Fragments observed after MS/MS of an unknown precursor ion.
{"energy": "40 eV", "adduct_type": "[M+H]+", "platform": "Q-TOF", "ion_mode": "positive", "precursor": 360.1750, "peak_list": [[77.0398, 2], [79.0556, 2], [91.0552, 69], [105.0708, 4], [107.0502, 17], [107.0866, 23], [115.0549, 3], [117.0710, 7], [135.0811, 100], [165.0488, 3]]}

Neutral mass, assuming [M+H]+: 360.1750 - 1.0073 = 359.1677 Da.
formula_candidates=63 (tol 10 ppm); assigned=C19H25N3O2S; error=+2.7 ppm; rdbe=9
Fragment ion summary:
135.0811 C9H11O+, loss of C10H15N3OS
117.0710 C9H9+, loss of C10H17N3O2S
107.0866 C8H11+, loss of C11H15N3O2S
107.0502 C7H7O+, loss of C12H19N3OS
91.0552 C7H7+, loss of C12H19N3O2S; benzyl/tropylium
Annotated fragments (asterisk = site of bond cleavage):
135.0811 *Cc1ccccc1OCC
91.0552 *Cc1ccccc1*
The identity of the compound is CCOc1ccccc1CN1CCC(NC(C)=O)(c2nc(C)cs2)C1, formula C19H25N3O2S.
